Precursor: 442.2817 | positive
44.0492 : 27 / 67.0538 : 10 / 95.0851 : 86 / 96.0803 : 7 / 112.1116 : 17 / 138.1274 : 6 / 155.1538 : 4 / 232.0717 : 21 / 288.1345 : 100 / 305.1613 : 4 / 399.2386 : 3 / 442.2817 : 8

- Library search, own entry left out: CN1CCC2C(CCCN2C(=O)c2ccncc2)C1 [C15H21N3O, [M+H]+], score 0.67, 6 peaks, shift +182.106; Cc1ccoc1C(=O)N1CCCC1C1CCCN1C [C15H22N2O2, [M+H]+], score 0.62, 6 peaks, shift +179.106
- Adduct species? [M+H]+
- Give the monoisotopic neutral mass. 441.2740
- Which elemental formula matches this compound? C24H35N5O3
- State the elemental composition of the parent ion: C24H36N5O3+
- How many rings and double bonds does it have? 10
- Substructures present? amide; tertiary amine; pyridine; piperidine; pyrrolidine; pyrimidine
- Structure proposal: C(C(C)C)n1c(=O)[nH]c(=O)c2c(C(=O)N3CCCC34CCN(C)CC4)cc(C(C)C)nc21
- Instrument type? Orbitrap ID-X
- Energy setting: NCE 45
